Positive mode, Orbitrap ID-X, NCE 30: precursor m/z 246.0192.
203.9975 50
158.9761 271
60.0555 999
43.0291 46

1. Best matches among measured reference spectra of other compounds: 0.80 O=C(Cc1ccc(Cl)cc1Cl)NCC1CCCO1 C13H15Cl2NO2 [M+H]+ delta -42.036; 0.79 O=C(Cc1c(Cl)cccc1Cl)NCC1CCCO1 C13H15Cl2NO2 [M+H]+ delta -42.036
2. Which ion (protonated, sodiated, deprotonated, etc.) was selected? [M+H]+
3. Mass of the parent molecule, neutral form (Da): 245.0123
4. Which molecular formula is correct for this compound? C9H9Cl2N3O
5. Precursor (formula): C9H10Cl2N3O+
6. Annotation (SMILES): NC(N)=NC(=O)Cc1c(Cl)cccc1Cl
7. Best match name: guanfacine
